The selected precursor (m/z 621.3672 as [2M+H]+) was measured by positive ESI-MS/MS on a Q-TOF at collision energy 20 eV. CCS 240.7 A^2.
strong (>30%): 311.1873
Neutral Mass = 310.1794
Formula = C18H22N4O
Precursor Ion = C36H45N8O2+
Fragments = 311.1873 C18H23N4O+
